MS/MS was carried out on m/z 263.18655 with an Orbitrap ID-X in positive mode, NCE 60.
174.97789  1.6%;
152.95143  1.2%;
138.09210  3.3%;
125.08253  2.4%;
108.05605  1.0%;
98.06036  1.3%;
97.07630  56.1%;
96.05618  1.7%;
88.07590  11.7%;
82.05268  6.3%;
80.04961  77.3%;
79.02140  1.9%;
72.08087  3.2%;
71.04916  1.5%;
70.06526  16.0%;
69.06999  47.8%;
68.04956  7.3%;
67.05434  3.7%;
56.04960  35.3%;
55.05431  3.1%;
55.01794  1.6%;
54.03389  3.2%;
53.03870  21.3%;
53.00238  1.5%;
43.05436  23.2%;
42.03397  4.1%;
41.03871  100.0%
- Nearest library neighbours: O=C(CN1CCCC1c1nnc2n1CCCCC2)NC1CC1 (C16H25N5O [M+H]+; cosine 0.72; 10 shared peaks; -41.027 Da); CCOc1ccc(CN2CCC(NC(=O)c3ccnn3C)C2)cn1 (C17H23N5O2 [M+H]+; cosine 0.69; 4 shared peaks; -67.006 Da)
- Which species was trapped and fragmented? [M+H]+
- MolecularFormula: C14H22N4O
- Fragment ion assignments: 80.04961 C5H6N+; 69.06999 C5H9+; 56.04960 C3H6N+; 43.05436 C3H7+; 41.03871 C3H5+
- Please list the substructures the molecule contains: amide
- Canonical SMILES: CC1CC(n2nnc3c2CN(C(=O)C(C)C)CC3)C1
